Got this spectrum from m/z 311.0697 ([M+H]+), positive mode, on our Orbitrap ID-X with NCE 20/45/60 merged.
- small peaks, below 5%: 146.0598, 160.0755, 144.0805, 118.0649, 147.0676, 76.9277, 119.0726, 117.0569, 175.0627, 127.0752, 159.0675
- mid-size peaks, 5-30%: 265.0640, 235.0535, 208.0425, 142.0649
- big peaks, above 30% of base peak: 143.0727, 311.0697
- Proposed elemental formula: C13H14N2O5S
- Compound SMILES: Cc1ccc(S(=O)(=O)NCC(O)C(=O)O)c2cccnc12
